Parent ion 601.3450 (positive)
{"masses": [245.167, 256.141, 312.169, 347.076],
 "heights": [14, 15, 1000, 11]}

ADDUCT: [2M+Na]+
FORMULA: C16H23N3O2
PRECURSOR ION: C32H46N6NaO4+
FRAGMENTS: 312.169 C16H23N3NaO2+
INSTRUMENT: Bruker timsTOF Pro 2
COLLISION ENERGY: 40 eV
CCS: 246.5
